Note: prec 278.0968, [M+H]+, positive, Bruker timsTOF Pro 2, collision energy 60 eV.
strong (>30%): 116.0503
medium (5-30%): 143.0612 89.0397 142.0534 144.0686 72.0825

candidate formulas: C8H18F3N3S2 (+0.4 ppm), C12H20ClNO2S (-2.9 ppm), C13H15N3O2S (+3.7 ppm), C7H18Cl2FN5O (+8.2 ppm); 32 CHNOPSFCl formulas within 10 ppm
formula: C13H15N3O2S
smiles: O=S(=O)(Nc1cccc2cccnc12)N1CCCC1
name: N-(quinolin-8-yl)pyrrolidine-1-sulfonamide
